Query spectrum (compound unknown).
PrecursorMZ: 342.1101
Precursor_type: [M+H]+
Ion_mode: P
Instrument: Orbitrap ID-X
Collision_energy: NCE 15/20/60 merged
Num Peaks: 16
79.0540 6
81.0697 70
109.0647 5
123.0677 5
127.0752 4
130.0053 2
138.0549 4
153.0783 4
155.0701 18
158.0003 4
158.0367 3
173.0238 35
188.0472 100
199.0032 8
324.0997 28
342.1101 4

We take [M+H]+, so the intact neutral weighs 342.1101 - 1.0073 = 341.1028 Da.
formula_candidates=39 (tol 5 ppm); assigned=C16H20ClNO5; error=-0.5 ppm; rdbe=7
Here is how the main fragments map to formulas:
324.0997 C16H19ClNO4+, loss of water (H2O)
188.0472 C8H11ClNO2+, loss of C8H10O3
173.0238 C10H5O3+, loss of C6H16ClNO2
155.0701 C8H11O3+, loss of C8H10ClNO2
109.0647 C7H9O+, loss of C9H12ClNO4
81.0697 C6H9+, loss of C10H12ClNO5
79.0540 C6H7+, loss of C10H14ClNO5
Spectrum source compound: C1CCC(C(=O)Nc2cc(OC)c(Cl)cc2OC)C(C(=O)O)C1, C16H20ClNO5.
